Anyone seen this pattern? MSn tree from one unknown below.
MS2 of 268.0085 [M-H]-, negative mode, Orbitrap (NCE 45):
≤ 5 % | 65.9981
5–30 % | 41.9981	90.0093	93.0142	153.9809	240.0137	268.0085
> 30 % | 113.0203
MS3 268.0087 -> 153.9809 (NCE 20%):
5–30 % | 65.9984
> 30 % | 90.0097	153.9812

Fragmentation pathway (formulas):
C11H5ClF2N3O- -(C6H4F2)-> C5HClN3O-
Q: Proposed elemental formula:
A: C11H6ClF2N3O
Q: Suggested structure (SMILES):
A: O=C(Nc1cnc(Cl)nc1)c1ccc(F)c(F)c1
